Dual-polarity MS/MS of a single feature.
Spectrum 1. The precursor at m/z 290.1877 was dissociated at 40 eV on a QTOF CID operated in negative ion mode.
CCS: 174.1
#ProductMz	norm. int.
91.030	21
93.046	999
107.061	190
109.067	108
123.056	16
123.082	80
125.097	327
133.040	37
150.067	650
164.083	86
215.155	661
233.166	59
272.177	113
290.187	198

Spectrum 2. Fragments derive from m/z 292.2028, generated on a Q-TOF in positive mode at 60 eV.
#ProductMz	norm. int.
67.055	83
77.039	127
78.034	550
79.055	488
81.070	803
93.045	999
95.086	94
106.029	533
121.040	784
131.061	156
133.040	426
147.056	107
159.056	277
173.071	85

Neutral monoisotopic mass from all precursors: 291.1950 from 290.1877 as [M-H]-; 291.1955 from 292.2028 as [M+H]+.
- Neutral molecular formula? C16H25N3O2
- Fragment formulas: from the [M-H]- precursor, 215.155 C14H19N2-, 150.067 C7H8N3O-, 125.097 C8H13O-, 107.061 C6H7N2-, 93.046 C5H5N2-
- Annotated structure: CNC(=O)c1cccnc1NCC1(O)CCCC(C)(C)C1
